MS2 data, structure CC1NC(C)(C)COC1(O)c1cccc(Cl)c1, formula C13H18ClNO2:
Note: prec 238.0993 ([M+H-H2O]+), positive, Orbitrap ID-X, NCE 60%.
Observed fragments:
**30-100%** 55.0540	103.0539	130.0648	131.0727	132.0805	139.0307	166.0416	167.0495
**5-30%** 56.0492	71.0726	72.0802	77.0383	95.0488	105.0331	115.0539	150.0228
